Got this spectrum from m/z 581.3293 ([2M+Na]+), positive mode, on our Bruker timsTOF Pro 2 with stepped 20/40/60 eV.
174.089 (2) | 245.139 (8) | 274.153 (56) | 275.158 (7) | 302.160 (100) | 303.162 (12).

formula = C13H21N5O2
fragments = 302.160 C13H21N5NaO2+, 245.139 C13H17N4O+
rdbe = 6
smiles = O=C(CC1CCCO1)N1CCCCC1Cc1nn[nH]n1
